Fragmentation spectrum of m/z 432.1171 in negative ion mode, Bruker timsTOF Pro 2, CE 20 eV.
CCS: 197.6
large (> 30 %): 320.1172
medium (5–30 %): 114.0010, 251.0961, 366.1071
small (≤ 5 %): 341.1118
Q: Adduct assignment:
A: [M+HCOO]-
Q: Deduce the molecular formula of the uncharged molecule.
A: C17H23ClFN3O2S
Q: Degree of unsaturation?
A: 7
Q: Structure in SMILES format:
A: CC1CN(C(CNC(=O)C2CSCN2)c2c(F)cccc2Cl)CCO1
